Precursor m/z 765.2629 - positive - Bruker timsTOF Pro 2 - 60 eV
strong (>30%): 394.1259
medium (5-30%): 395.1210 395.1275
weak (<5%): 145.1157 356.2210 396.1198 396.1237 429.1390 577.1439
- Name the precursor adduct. [2M+Na]+
- Formula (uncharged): C18H23F2NO3S
- PRECURSOR_FORMULA: C36H46F4N2NaO6S2+
